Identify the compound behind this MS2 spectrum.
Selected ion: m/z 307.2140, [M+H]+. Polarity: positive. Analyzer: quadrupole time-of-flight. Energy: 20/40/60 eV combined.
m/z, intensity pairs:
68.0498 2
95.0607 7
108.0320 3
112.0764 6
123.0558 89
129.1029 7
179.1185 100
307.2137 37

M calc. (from [M+H]+): 307.2140 - 1.0073 = 306.2067 Da
Of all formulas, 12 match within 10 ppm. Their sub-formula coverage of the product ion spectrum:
C16H26N4O2 +3.7 ppm, 100%
C11H27ClN8 +6.5 ppm, 89%
C9H23FN10O +8.8 ppm, 58%
m/z 129.1029 -> C6H13N2O+ (from C16H26N4O2); no match within C11H27ClN8.
Selected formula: C16H26N4O2 (error +3.7 ppm, RDBE 6).
Proposed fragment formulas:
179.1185 C10H15N2O+, loss of C6H12N2O
129.1029 C6H13N2O+, loss of C10H14N2O
123.0558 C6H7N2O+, loss of C10H20N2O
112.0764 C6H10NO+, loss of C10H17N3O
108.0320 C5H4N2O+, loss of C11H23N2O
95.0607 C5H7N2+, loss of C11H20N2O2
Cleavage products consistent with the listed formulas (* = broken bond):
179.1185 *C(=O)c1cnn(CC(C)C)c1CC
129.1029 *N1CC(C)C(C(N)=O)C1
123.0558 *C(=O)c1cnn(*)c1CC
95.0607 *c1cnn(*)c1CC
Conclusion: (3S,4S)-1-[5-ethyl-1-(2-methylpropyl)-1H-pyrazole-4-carbonyl]-4-methylpyrrolidine-3-carboxamide, C16H26N4O2, CCc1c(C(=O)N2CC(C)C(C(N)=O)C2)cnn1CC(C)C.
